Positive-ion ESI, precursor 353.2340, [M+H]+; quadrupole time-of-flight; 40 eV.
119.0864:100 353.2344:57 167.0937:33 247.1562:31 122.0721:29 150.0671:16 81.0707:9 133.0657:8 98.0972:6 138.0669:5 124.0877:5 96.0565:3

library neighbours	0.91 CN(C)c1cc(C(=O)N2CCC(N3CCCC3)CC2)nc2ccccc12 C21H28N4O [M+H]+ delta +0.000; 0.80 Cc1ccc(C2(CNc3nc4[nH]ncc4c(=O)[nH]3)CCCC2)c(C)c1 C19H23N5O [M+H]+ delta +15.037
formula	C21H28N4O
precursor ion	C21H29N4O+
fragments	247.1562 C13H19N4O+; 167.0937 C7H11N4O+; 150.0671 C7H8N3O+; 133.0657 C9H9O+; 122.0721 C6H8N3+; 119.0864 C9H11+; 98.0972 C6H12N+; 81.0707 C6H9+
smiles	Cc1ccc(C2(CNC(=O)C3CCc4nncn4C3)CCCC2)c(C)c1
